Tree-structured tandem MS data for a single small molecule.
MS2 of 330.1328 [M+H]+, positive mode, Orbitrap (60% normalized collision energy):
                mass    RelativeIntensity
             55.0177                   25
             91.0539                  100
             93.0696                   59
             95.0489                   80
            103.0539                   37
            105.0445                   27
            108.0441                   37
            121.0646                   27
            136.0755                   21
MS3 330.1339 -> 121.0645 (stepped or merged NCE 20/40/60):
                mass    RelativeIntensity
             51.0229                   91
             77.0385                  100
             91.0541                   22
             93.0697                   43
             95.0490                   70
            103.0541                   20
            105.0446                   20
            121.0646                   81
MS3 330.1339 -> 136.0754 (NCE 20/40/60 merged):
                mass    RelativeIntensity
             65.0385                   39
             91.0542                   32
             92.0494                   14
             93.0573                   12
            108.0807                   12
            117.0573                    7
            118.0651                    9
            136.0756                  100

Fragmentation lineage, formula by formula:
C18H20NO5+ -(C10H11NO4)-> C8H9O+
C18H20NO5+ -(C10H10O4)-> C8H10NO+
formula	C18H19NO5
smiles	O=C(O)CCC(=O)Nc1ccc(OCCOc2ccccc2)cc1
name	4-oxo-4-[4-(2-phenoxyethoxy)anilino]butanoic acid
